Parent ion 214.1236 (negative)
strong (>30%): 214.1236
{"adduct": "[M-H]-", "candidate_formulas": "C14H17NO (-0.6 ppm)", "formula": "C14H17NO", "instrument": "Orbitrap ID-X", "collision_energy": "NCE 20%"}
